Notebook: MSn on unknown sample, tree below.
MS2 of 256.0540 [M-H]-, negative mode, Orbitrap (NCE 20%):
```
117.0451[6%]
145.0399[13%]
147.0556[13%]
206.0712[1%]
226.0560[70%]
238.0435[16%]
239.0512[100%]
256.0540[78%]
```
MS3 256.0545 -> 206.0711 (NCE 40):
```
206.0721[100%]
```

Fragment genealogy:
C13H10N3OS- -(H2OS)-> C13H8N3-
Question: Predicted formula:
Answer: C13H11N3OS
Question: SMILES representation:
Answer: ON=C(Cc1nc2ccccc2[nH]1)c1cccs1
